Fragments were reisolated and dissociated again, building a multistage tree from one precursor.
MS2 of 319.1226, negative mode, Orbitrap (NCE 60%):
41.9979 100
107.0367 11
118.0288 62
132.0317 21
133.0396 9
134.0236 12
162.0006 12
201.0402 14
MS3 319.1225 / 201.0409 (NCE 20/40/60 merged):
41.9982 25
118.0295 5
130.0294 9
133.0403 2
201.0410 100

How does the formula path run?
C15H19N4O2S-, minus C6H14S gives C9H5N4O2-
Q: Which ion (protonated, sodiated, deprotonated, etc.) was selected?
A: [M-H]-
Q: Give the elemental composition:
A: C15H20N4O2S
Q: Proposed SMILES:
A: CCCSc1n[nH]c(=O)nc1Nc1ccccc1OC(C)C
